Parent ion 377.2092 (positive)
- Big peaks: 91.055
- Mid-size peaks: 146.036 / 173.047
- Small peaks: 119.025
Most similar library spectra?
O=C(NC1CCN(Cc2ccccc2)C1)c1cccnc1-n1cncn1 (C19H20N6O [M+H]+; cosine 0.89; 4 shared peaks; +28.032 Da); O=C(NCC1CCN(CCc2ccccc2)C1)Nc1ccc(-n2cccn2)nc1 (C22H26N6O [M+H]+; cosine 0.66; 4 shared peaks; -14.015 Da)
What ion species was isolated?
[M+H]+
Elemental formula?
C21H24N6O
Formula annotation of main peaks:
173.047 C8H5N4O+; 91.055 C7H7+
Diagnostic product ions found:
91.055 = benzyl/tropylium
Rings/DBs:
13
Propose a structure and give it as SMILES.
CC1CCN(C(=O)c2ccc(-n3cncn3)nc2)CCN1Cc1ccccc1
Annotated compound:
4-benzyl-5-methyl-1-[6-(1H-1,2,4-triazol-1-yl)pyridine-3-carbonyl]-1,4-diazepane
Instrument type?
Bruker timsTOF Pro 2
Energy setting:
60 eV
CCS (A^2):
194.7
